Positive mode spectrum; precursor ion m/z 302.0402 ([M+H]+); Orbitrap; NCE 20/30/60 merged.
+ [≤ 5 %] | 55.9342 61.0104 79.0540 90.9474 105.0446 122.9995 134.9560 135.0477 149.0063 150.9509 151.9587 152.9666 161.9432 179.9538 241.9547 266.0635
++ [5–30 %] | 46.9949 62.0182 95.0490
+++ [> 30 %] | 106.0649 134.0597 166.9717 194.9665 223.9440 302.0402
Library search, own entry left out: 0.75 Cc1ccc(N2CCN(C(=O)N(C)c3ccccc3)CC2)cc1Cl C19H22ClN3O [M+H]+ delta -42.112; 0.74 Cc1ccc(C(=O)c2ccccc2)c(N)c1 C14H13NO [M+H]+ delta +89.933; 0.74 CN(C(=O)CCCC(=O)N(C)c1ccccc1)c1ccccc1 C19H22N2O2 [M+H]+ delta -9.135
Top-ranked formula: C16H12ClNOS
Label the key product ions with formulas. 266.0635 C16H12NOS+; 194.9665 C9H4ClOS+; 166.9717 C8H4ClS+; 134.0597 C8H8NO+; 106.0649 C7H8N+; 79.0540 C6H7+
Which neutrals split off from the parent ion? ClH (hydrogen chloride) to 266.0635
Structure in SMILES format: CN(C(=O)c1sc2ccccc2c1Cl)c1ccccc1
